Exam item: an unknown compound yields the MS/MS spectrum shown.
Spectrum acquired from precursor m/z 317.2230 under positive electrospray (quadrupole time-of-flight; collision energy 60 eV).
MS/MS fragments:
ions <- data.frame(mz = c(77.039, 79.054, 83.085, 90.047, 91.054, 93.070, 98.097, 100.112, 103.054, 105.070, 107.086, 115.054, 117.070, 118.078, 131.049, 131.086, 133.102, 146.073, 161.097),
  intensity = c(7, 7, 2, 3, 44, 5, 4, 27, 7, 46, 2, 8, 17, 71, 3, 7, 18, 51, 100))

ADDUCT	[M+H]+
FORMULA	C19H28N2O2
SMILES	CC(C)(C)c1ccc(C(=O)NCC(=O)N2CCCCCC2)cc1
NAME	N-[2-(azepan-1-yl)-2-oxoethyl]-4-tert-butylbenzamide
